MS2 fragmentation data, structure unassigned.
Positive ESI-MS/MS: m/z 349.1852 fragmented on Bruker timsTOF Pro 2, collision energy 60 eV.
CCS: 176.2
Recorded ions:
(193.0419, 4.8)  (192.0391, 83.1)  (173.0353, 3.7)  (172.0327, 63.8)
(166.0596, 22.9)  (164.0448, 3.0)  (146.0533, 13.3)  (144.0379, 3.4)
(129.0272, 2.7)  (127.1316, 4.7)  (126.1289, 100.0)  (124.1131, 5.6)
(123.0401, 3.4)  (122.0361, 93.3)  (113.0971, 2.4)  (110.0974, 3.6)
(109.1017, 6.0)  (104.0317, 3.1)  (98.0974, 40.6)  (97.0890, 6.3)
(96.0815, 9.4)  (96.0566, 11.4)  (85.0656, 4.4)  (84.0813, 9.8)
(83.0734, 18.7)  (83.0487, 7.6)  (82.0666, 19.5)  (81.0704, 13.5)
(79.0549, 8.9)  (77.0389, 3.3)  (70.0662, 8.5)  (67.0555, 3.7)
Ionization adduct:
[M+H]+
Top-ranked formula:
C15H23F3N4O2
Output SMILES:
CCCC1(COC)CCCN1C(=O)Nc1ccn(CC(F)(F)F)n1
